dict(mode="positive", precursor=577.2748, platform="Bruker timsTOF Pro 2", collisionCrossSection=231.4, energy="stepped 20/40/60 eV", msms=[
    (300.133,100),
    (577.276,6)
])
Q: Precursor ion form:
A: [2M+Na]+
Q: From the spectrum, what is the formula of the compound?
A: C14H19N3O3
Q: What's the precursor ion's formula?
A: C28H38N6NaO6+
Q: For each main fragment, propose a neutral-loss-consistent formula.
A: 300.133 C14H19N3NaO3+
